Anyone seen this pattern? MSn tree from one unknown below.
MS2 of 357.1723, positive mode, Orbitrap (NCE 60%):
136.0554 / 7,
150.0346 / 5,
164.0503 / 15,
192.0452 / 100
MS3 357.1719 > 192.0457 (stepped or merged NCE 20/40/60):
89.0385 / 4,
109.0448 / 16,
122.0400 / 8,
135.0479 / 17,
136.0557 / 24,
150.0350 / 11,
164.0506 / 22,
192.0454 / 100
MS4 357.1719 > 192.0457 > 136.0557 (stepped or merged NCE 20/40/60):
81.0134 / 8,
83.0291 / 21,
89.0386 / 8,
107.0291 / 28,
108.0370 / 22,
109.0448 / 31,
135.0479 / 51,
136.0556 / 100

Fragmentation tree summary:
C19H22FN4O2+ -(C9H15N3)-> C10H7FNO2+ -(C2O2)-> C8H7FN+
Adduct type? [M+H]+. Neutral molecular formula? C19H21FN4O2. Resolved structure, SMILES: Cn1nccc1C1CCCN(C(=O)c2cc3c(cc2F)NC(=O)CC3)C1.
